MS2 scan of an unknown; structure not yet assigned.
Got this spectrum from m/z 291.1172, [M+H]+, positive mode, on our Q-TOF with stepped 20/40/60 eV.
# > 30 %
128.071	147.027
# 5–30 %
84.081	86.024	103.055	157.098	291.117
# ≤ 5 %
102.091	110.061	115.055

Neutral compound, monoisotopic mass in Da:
290.1089
Formula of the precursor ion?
C15H19N2O2S+
List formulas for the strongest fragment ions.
147.027 C9H7S+, 128.071 C6H10NO2+, 86.024 C3H4NO2+
Interpret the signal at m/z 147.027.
C9H7S+
Single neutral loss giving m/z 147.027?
C6H12N2O2
What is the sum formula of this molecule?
C15H18N2O2S
How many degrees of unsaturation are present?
8
Functional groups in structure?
alcohol; urea; benzene ring; pyrrolidine; thiophene
Enter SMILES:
CC1CC(O)CN1C(=O)NCc1cc2ccccc2s1
